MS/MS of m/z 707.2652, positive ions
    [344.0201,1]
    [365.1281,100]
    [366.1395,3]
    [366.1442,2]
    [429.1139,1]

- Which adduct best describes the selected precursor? [2M+Na]+
- Write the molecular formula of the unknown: C16H20F2N2O4
- What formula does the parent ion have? C32H40F4N4NaO8+
- MS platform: Bruker timsTOF Pro 2
- Collision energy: 20 eV
- CCS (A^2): 243.3
